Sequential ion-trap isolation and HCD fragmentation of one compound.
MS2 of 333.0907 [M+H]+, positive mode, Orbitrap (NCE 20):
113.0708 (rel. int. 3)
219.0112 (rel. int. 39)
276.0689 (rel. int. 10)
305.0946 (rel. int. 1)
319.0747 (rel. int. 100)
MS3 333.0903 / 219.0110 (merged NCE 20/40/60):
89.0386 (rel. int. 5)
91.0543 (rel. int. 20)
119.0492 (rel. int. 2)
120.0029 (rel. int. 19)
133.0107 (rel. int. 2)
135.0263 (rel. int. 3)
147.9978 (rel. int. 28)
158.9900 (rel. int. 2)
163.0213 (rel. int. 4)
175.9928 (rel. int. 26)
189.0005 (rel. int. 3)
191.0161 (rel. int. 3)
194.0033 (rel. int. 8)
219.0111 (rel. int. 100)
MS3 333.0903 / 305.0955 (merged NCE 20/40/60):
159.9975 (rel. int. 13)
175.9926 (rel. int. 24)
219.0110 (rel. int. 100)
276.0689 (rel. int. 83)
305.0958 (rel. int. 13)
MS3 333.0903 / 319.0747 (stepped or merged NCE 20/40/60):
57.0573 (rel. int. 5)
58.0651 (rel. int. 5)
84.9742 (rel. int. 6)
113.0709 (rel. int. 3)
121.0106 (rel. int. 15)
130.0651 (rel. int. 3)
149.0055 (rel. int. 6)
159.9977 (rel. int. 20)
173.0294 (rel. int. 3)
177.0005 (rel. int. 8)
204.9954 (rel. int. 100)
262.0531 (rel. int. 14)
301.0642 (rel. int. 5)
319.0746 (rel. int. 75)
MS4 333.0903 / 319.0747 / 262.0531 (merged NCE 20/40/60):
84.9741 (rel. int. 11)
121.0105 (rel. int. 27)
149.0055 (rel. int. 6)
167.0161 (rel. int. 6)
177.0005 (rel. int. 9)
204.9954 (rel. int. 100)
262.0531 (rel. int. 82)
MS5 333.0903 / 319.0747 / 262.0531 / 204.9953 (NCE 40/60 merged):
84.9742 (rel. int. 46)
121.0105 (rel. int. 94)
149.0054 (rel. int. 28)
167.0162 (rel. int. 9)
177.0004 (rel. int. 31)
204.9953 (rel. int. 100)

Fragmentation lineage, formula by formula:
C16H17N2O4S+, minus C5H10N2O gives C11H7O3S+
C16H17N2O4S+, minus CO gives C15H17N2O3S+
C16H17N2O4S+, minus CH2 gives C15H15N2O4S+, minus C2H3NO gives C13H12NO3S+, minus C3H7N gives C10H5O3S+
{"formula": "C16H16N2O4S", "smiles": "COC(=O)c1cccc2sc(C(=O)N3CC(=O)NC(C)C3)cc12"}
